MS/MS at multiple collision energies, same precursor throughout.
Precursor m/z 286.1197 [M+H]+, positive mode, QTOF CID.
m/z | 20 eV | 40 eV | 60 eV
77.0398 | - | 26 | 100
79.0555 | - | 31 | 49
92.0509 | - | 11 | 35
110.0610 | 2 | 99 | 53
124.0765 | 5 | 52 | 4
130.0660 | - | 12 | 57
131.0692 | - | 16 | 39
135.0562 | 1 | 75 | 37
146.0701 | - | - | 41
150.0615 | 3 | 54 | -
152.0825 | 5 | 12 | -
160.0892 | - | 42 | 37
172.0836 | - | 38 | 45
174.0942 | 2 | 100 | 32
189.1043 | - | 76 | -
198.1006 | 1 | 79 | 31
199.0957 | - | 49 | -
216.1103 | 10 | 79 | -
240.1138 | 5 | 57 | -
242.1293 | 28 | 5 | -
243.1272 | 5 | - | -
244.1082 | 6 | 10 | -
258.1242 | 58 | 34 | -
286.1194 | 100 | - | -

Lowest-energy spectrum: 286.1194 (C15H16N3O3+) on top. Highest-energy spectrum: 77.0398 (C6H5+) on top.
So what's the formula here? C15H15N3O3. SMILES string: Cc1cc(-c2noc(-c3noc4c3CCCC4)n2)c(C)o1. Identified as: 3-[3-(2,5-dimethylfuran-3-yl)-1,2,4-oxadiazol-5-yl]-4,5,6,7-tetrahydro-1,2-benzoxazole.
